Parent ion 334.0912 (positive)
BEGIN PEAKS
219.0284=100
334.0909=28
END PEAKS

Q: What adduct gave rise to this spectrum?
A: [M+H]+
Q: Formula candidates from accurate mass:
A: C9H18ClF2N5O2S (+0.4 ppm), C17H16FNO3S (+1.3 ppm), C14H15ClF3N3O (-5.0 ppm), C11H19Cl2F2N3O2 (+5.1 ppm), C15H15F4NOS (+8.6 ppm); 75 CHNOPSFCl formulas within 10 ppm
Q: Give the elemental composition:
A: C17H16FNO3S
Q: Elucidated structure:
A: Cc1cc(C(=O)N2CCC(C(=O)O)C2)sc1-c1ccc(F)cc1
Q: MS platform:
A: Bruker timsTOF Pro 2
Q: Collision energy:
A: 20 eV
Q: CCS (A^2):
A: 179.5
